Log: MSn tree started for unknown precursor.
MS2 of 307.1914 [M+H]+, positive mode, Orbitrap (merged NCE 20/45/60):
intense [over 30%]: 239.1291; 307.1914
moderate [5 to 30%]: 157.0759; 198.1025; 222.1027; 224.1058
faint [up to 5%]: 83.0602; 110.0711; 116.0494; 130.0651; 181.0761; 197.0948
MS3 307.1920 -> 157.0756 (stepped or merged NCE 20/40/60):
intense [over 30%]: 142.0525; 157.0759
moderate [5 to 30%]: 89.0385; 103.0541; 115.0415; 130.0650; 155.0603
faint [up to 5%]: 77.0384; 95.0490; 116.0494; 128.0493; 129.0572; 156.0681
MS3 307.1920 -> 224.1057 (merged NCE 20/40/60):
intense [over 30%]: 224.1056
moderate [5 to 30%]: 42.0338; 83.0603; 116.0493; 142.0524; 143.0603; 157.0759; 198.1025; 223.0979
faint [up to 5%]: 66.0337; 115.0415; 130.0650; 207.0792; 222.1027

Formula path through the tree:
C19H23N4+ -(C6H11)-> C13H12N4+
Q: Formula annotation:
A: C19H22N4
Q: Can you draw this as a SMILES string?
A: Cc1cc(NC2CCCC2)n2nc(C)c(-c3ccccc3)c2n1
